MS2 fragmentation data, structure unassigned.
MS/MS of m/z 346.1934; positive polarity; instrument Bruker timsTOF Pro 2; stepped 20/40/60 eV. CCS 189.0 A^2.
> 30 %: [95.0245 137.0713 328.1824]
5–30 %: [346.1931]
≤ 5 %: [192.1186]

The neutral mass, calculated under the [M+H]+ assumption, is 346.1934 - 1.0073 = 345.1861 Da.
Elemental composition C19H24FN3O2 (+2.5 ppm, RDBE 9), picked from 39 formulas within 10 ppm.
Explaining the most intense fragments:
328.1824 C19H23FN3O+, loss of water (H2O)
137.0713 C7H9N2O+, loss of C12H16FNO
95.0245 C4H3N2O+, loss of C15H22FNO
Fragment-to-structure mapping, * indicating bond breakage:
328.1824 *C1(Cc2cccc(F)c2)CCN(C(=O)c2cnn(C(C)C)c2)CC1
137.0713 *C(=O)c1cnn(C(C)C)c1
95.0245 *C(=O)c1cnn(*)c1
It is 4-[(3-fluorophenyl)methyl]-1-[1-(propan-2-yl)-1H-pyrazole-4-carbonyl]piperidin-4-ol, C19H24FN3O2; SMILES string CC(C)n1cc(C(=O)N2CCC(O)(Cc3cccc(F)c3)CC2)cn1.
